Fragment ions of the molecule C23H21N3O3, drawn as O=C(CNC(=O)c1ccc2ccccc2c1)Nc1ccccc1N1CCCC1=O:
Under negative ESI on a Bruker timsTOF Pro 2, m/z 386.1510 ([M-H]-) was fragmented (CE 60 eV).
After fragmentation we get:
155.0619 999 C10H7N2-
157.0775 975 C10H9N2-
131.0619 405 C8H7N2-
117.0463 333 C7H5N2-
127.0555 217 C10H7-
133.0409 206 C7H5N2O-
145.0768 123 C9H9N2-
130.0536 110 C8H6N2-
166.0667 90 C12H8N-
173.0720 41 C10H9N2O-
107.0622 36 C6H7N2-
156.0702 28 C10H8N2-
